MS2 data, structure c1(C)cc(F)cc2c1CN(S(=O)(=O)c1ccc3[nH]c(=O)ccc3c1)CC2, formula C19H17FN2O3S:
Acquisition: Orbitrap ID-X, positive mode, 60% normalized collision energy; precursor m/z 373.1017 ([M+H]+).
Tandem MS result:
**≤ 5 %** 116.049	144.044	147.060	161.047
**5–30 %** 128.049	133.052	134.060	137.076	149.063	177.042
**> 30 %** 145.052	146.060	162.055	164.087
